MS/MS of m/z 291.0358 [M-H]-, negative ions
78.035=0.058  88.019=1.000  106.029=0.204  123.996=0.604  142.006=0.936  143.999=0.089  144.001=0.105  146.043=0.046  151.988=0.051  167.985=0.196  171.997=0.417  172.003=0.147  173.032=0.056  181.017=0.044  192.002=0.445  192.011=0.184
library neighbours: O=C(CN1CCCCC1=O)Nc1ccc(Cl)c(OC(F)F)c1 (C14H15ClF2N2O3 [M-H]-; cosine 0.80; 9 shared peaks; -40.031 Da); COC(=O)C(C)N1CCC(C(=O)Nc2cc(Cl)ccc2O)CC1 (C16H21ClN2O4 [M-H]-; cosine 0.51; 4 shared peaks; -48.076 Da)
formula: C11H11ClF2N2O3
groups: amide; benzene ring; aryl chloride
smiles: CC(=O)NCC(=O)Nc1ccc(Cl)c(OC(F)F)c1
instrument: Bruker timsTOF Pro 2
collision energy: 60 eV
ccs: 161.2
